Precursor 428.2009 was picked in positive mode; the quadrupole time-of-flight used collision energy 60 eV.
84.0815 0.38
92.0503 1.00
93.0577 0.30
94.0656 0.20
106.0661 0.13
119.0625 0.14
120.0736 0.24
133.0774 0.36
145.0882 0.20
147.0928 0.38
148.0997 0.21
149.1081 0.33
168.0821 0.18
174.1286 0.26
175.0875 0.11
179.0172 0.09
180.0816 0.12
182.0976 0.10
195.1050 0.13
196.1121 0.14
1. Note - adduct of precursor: [M+H]+
2. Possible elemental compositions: C23H29N3O3S (+1.5 ppm), C21H31FNO5P (+2.9 ppm), C23H32ClF2NS (+5.7 ppm), C23H26FN3O4 (+6.8 ppm); 118 CHNOPSFCl formulas within 10 ppm
3. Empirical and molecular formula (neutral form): C23H29N3O3S
4. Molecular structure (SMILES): O=C(CCc1ccc(S(=O)(=O)N2CCCCC2)cc1)N(Cc1cccnc1)C1CC1
5. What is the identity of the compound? N-cyclopropyl-3-[4-(piperidine-1-sulfonyl)phenyl]-N-[(pyridin-3-yl)methyl]propanamide
